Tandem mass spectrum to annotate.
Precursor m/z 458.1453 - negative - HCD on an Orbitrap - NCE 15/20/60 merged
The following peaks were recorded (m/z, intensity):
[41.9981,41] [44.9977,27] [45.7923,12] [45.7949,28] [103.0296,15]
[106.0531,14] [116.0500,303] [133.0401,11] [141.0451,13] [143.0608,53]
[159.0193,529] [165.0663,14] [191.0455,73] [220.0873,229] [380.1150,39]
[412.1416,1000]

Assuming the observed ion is [M+HCOO]-, M is 458.1453 - 44.9982 = 413.1471 Da.
76 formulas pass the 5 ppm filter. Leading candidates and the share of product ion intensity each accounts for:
C23H22ClF2N3 +0.2 ppm, 57%
C17H20N9O2P -1.6 ppm, 57%
C23H19N5O3 -4.1 ppm, 98%
Fragment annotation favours C23H19N5O3, with a -4.1 ppm error and RDBE of 17.
Key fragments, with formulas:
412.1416 C23H18N5O3-, loss of formic acid from the adduct (CH2O2)
220.0873 C14H10N3-, loss of C10H10N2O5
191.0455 C9H7N2O3-, loss of C15H13N3O2
159.0193 C8H3N2O2-, loss of C16H17N3O3
143.0608 C9H7N2-, loss of C15H13N3O5
Fragments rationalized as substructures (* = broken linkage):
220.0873 *c1cn(-c2ccccc2)nc1-c1cccnc1
191.0455 *C(=O)Nc1ccc(NC(=O)OC)cc1
159.0193 *C(=O)Nc1ccc(NC(*)=O)cc1
143.0608 *c1cn(-c2ccccc2)nc1*
So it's c1ncccc1-c1nn(-c2ccccc2)cc1C(=O)Nc1ccc(NC(=O)OC)cc1, which fits C23H19N5O3.
